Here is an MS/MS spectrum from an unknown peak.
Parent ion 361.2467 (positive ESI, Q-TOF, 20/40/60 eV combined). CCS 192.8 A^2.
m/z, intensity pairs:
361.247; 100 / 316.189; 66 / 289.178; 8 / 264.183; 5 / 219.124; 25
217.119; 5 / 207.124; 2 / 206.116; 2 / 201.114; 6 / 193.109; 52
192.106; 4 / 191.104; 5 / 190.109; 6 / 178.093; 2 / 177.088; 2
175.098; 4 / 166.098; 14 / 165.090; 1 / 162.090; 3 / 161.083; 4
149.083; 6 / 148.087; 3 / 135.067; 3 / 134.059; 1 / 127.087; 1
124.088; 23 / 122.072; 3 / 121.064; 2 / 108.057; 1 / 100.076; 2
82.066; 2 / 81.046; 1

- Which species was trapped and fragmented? [M+H]+
- State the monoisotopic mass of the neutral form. 360.2386
- The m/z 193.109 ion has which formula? C9H13N4O+
- Neutral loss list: C2H7N (dimethylamine or ethylamine) to 316.189
- Candidate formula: C17H28N8O
- Which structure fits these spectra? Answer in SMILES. CN(C)CC1CC(O)CN1c1cc(NCCNc2ccn(C)n2)ncn1
